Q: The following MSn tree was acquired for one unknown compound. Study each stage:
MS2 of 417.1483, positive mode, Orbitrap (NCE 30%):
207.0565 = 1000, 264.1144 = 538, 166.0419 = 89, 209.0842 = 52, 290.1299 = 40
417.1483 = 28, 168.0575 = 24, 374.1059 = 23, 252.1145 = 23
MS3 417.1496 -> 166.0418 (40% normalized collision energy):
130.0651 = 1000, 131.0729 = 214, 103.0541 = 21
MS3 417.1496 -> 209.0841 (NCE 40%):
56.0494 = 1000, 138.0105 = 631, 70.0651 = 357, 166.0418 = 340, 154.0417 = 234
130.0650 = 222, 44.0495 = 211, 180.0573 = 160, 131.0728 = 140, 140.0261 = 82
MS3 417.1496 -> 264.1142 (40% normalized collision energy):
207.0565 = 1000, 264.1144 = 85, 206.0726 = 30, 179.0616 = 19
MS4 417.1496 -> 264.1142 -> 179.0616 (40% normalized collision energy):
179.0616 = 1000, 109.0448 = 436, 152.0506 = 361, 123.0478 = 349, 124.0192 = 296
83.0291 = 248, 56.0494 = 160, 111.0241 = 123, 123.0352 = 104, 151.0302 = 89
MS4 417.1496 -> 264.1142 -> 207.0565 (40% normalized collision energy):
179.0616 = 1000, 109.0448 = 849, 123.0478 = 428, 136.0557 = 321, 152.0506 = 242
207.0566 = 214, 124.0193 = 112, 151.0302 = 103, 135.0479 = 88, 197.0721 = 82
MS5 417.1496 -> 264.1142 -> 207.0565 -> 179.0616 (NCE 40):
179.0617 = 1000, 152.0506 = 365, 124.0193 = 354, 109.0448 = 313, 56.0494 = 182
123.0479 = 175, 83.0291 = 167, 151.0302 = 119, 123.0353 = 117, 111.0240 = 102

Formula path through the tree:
C21H23ClFN4O2+ -(C12H14FN3O2)-> C9H9ClN+
C21H23ClFN4O2+ -(C10H9FN2O2)-> C11H14ClN2+
C21H23ClFN4O2+ -(C8H8ClN)-> C13H15FN3O2+ -(C4H7NO)-> C9H8FN2O+
C21H23ClFN4O2+ -(C8H8ClN)-> C13H15FN3O2+ -(C3H7N)-> C10H8FN2O2+ -(CO)-> C9H8FN2O+
ADDUCT: [M+H]+
FORMULA: C21H22ClFN4O2
SMILES: O=C(c1cc(N2CCNC2=O)ccc1F)N1CCCN(c2ccccc2Cl)CC1
